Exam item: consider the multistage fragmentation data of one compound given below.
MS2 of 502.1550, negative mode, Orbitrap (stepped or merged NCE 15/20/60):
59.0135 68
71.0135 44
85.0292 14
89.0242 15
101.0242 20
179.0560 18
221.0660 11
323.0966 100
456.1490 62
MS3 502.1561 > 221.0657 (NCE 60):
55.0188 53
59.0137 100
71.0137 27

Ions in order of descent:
C21H28NO13- -(C13H15NO6)-> C8H13O7-
{"adduct": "[M+HCOO]-", "formula": "C20H27NO11", "class": "Organooxygen compounds / Carbohydrates and carbohydrate conjugates", "np_class": "Amino acids and Peptides; Amino acid glycosides", "smiles": "N#CC(OC1OC(COC2OC(CO)C(O)C(O)C2O)C(O)C(O)C1O)c1ccccc1"}
